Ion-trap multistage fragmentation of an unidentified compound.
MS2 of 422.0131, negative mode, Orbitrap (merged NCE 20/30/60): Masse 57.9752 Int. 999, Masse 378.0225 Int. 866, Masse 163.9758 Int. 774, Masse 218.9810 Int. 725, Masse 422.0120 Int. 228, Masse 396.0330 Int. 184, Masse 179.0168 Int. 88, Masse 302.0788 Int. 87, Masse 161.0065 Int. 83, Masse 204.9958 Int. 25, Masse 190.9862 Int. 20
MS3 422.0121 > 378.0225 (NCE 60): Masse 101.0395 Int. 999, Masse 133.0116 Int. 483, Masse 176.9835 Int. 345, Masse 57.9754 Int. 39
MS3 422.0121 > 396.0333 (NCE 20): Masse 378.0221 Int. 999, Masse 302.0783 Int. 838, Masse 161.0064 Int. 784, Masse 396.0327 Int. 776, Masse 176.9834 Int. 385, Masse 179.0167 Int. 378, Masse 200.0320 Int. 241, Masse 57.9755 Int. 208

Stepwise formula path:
C19H11F3NO3S2- -(CO2)-> C18H11F3NOS2-
adduct	[M-H]-
formula	C19H12F3NO3S2
smiles	FC(F)(F)c1cccc(CN2C(=O)C(=Cc3ccc(C(=O)O)cc3)SC2=S)c1
name	CY-09
